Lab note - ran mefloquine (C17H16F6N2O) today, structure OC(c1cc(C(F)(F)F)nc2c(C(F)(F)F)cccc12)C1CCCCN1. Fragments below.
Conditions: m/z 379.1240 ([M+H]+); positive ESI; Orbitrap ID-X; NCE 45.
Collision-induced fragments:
[44.0493 [4] [C2H6N+] 55.0539 [12] [C4H7+] 56.0492 [4] [C3H6N+] 68.0491 [6] [C4H6N+] 70.0647 [8] [C4H8N+] 82.0647 [15] [C5H8N+] 83.0725 [24] [C5H9N+] 84.0803 [56] [C5H10N+] 271.1042 [7] [C16H13F2N2+] 278.0413 [4] 291.1106 [11] [C16H14F3N2+] 292.0195 [4] [C12H4F6NO+] 301.0949 [6] 321.1015 [18] [C17H13F4N2+] 331.0852 [5] [C15H12F5N2O+] 333.0822 [19] [C15H11F6N2+] 339.1049 [4] 341.1074 [11] [C17H14F5N2+] 361.1133 [100] [C17H15F6N2+] 379.1254 [5] [C17H17F6N2O+]]
